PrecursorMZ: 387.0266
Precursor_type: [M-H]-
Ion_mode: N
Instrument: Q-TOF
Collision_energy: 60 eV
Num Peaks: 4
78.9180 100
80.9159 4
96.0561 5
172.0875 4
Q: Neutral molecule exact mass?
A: 388.0335
Q: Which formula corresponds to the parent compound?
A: C17H14BrFN4O
Q: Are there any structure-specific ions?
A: 78.9180 = bromide
Q: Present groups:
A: amide, benzene ring, aryl fluoride, aryl bromide
Q: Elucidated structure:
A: Cc1nc(C)n(-c2ccc(C(=O)Nc3ccc(Br)cc3F)cc2)n1
